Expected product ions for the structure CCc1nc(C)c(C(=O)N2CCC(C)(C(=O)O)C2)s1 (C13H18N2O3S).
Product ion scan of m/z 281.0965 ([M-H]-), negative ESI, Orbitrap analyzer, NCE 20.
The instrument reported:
70.996; 13 / 126.038; 99 C6H8NS- / 170.028; 5 / 237.106; 41 C12H17N2OS- / 281.096; 100 C13H17N2O3S-
